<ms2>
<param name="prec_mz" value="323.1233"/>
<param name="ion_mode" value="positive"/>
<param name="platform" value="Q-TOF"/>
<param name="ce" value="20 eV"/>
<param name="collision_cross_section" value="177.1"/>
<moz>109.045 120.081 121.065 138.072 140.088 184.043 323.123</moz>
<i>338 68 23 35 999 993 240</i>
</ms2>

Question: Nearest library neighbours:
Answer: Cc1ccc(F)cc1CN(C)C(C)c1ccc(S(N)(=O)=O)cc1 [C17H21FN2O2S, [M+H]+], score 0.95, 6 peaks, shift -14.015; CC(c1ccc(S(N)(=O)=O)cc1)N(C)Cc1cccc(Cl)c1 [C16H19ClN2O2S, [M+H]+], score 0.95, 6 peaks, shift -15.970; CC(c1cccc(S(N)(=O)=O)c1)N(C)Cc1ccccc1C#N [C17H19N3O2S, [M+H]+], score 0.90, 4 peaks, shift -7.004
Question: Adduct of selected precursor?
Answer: [M+H]+
Question: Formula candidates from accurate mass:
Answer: C11H14F4N6O (-1.5 ppm), C16H19FN2O2S (+2.8 ppm), C12H19FN2O7 (-5.0 ppm), C9H22ClF2N4O2P (+7.2 ppm); 62 CHNOPSFCl formulas within 10 ppm
Question: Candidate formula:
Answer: C16H19FN2O2S
Question: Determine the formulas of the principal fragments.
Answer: 184.043 C8H10NO2S+; 140.088 C8H11FN+; 109.045 C7H6F+
Question: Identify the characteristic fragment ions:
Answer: 109.045 = fluorobenzyl
Question: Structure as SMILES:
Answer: CC(c1ccc(S(N)(=O)=O)cc1)N(C)Cc1ccccc1F
